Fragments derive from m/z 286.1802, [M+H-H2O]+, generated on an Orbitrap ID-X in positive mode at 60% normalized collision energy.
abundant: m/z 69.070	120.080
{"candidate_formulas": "C18H25NO3 (+0.1 ppm), C8H23F2N7O3 (+1.5 ppm), C13H26ClN5O (+3.0 ppm); 8 CHNOPSFCl formulas within 5 ppm", "formula": "C18H25NO3", "precursor_ion": "C18H24NO2+", "fragments": "120.080 C8H10N+; 69.070 C5H9+", "smiles": "Cc1ccc(NC(=O)C2CCC(C)(C(=O)O)C2(C)C)cc1C"}
